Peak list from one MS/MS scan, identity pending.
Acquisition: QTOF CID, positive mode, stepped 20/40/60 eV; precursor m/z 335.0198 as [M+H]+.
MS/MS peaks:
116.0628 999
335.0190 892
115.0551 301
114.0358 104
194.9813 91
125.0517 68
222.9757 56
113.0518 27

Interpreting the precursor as [M+H]+ gives M = 335.0198 - 1.0073, i.e. 334.0125 Da.
Allowing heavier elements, C15H12BrFN2O fits at +2.5 ppm (RDBE 10).
Assign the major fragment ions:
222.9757 C10H8BrO+, loss of C5H5FN2
125.0517 C6H6FN2+, loss of C9H7BrO
Substructures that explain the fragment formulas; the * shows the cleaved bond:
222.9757 *C(=O)C1(c2cccc(Br)c2)CC1
Everything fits O=C(Nc1ccncc1F)C1(c2cccc(Br)c2)CC1, a C15H12BrFN2O molecule.
